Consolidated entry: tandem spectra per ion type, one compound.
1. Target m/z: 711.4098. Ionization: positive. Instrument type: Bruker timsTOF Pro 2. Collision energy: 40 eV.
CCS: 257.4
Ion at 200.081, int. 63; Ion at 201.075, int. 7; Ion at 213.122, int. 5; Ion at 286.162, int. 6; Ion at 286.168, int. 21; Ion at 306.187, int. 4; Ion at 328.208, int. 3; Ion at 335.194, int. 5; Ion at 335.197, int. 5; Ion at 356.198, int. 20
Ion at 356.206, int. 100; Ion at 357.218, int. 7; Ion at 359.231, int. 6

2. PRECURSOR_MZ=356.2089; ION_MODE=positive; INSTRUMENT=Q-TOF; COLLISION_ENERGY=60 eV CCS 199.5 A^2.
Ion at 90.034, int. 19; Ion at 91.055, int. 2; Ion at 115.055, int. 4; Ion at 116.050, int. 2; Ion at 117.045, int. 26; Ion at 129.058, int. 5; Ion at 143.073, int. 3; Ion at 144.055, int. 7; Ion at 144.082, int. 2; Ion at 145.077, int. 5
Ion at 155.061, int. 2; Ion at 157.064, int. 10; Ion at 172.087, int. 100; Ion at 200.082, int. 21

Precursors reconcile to 355.2013 from 711.4098 as [2M+H]+; 355.2016 from 356.2089 as [M+H]+.
1. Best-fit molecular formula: C19H25N5O2
2. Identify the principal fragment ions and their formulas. from the [2M+H]+ precursor, 356.206 C19H26N5O2+; 286.168 C15H20N5O+; 201.075 C10H9N4O+; 200.081 C11H10N3O+
3. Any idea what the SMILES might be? CCc1nc(-c2ccc(C(=O)N3CCN(C(=O)C(C)C)CC3)cc2)n[nH]1
